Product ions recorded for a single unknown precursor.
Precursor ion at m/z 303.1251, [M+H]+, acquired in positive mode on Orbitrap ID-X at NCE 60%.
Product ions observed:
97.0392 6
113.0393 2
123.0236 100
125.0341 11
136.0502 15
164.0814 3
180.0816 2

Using [M+H]+, the arithmetic 303.1251 - 1.0073 gives 302.1178 Da for M.
5 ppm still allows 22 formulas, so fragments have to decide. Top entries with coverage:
C15H15FN4O2 -0.3 ppm, 100%
C16H19N2O2P -2.0 ppm, 87%
C18H14N4O +3.5 ppm, 91%
C12H16F2N4O3 -4.0 ppm, 100%
C8H12F2N10O +4.8 ppm, 92%
Tied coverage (C15H15FN4O2 / C12H16F2N4O3). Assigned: C15H15FN4O2 | -0.3 ppm | RDBE 10
Can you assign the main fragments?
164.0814 C8H10N3O+, loss of C7H6FNO
136.0502 C6H6N3O+, loss of C9H10FNO
125.0341 C5H5N2O2+, loss of C10H11FN2
123.0236 C7H4FO+, loss of C8H12N4O
97.0392 C4H5N2O+, loss of C11H11FN2O
What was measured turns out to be O=C(NCCCNC(=O)c1ccccc1F)c1cnccn1, i.e. C15H15FN4O2.
Closely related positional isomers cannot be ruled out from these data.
